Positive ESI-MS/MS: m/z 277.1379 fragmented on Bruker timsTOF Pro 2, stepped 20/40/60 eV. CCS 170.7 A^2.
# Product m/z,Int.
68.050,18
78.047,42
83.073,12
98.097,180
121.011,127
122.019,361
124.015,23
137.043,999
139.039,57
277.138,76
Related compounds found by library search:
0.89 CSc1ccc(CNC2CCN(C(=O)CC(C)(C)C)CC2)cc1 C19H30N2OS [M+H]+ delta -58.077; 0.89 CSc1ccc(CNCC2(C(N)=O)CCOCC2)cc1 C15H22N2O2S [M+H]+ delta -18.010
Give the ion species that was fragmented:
[M+H-H2O]+
Possible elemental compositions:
C8H22N8S2 (+1.0 ppm), C20H19FO (-2.7 ppm), C15H22N2O2S (+3.4 ppm); 25 CHNOPSFCl formulas within 10 ppm
Q: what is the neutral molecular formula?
C15H22N2O2S
Top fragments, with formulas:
137.043 C8H9S+; 122.019 C7H6S+; 98.097 C6H12N+
Functional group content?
alcohol; urea; thioether; benzene ring
What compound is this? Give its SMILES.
CSc1ccc(CNC(=O)N(C)CC(O)C2CC2)cc1
